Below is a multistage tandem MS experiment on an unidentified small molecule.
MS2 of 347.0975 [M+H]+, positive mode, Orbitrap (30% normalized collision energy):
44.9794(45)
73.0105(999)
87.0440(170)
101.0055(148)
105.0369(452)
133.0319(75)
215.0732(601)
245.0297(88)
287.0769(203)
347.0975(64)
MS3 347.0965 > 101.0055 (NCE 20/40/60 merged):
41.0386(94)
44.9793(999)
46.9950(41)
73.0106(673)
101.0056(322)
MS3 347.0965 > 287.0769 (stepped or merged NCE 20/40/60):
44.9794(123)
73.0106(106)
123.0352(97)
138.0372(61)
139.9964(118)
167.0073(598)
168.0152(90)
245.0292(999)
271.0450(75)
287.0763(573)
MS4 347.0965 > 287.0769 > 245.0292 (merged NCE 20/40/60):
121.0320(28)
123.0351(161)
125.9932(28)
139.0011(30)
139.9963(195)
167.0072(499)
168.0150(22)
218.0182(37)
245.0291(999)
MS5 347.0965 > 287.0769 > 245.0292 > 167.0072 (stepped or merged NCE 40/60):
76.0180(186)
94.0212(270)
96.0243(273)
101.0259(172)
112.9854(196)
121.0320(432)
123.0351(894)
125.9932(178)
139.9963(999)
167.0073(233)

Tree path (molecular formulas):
C16H16FN4O2S+ -(C12H11FN4O)-> C4H5OS+
C16H16FN4O2S+ -(C2H4O2)-> C14H12FN4S+ -(C3H6)-> C11H6FN4S+
Question: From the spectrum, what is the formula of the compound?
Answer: C16H15FN4O2S
Question: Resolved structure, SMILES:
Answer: n1nc2ccc(SC(CC)C(=O)OC)nn2c1-c1cccc(F)c1
